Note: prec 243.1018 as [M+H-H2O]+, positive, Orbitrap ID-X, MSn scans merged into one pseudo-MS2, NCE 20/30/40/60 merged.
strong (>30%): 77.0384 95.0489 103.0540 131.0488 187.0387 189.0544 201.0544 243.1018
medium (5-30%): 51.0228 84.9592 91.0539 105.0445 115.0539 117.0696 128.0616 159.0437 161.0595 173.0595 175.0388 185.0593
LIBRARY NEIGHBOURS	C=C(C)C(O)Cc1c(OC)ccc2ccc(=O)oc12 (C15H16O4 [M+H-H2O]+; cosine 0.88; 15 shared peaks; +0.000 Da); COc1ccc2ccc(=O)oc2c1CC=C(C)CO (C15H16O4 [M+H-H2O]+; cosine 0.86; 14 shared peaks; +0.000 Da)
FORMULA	C15H16O4
GROUPS	methoxy; benzene ring; epoxide
SMILES	COc1ccc2ccc(=O)oc2c1CC1OC1(C)C
NAME	Meranzin
REPORTED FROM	Murraya gleniei, Murraya paniculata, Murraya exotica, Citrus wilsonii, among others
